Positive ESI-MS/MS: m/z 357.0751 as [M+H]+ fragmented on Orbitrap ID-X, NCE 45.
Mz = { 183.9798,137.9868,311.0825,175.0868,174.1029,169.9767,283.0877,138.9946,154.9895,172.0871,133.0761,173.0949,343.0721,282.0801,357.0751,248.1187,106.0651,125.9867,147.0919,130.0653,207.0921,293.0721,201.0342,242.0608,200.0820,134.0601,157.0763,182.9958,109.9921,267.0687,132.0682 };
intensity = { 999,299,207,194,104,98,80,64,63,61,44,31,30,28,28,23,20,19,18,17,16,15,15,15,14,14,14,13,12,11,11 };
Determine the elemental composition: C17H13ClN4O3
Deduced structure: Cc1cc(NC(=O)c2cc([N+](=O)[O-])ccc2Cl)n(-c2ccccc2)n1
